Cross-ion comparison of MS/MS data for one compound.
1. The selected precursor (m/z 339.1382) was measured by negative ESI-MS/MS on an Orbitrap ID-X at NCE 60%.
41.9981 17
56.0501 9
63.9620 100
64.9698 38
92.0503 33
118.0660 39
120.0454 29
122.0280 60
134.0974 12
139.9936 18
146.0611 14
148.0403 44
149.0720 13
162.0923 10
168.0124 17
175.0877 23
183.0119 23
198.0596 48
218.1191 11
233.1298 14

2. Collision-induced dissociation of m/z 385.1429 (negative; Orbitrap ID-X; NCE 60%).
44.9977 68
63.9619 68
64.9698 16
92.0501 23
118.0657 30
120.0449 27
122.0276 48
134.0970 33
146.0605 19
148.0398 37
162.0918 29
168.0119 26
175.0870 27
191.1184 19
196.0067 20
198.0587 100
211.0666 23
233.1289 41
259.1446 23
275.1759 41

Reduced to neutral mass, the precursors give 340.1455 from 339.1382 as [M-H]-; 340.1447 from 385.1429 as [M+HCOO]-.
1. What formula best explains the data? C16H24N2O4S
2. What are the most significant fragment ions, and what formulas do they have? from the [M-H]- precursor, 198.0596 C9H12NO2S-; 122.0280 C3H8NO2S-; 118.0660 C8H8N-; 64.9698 HO2S-; 63.9620 O2S-
3. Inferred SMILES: CC(C)NS(=O)(=O)c1ccc(C(=O)N2CCC(C)C(O)C2)cc1
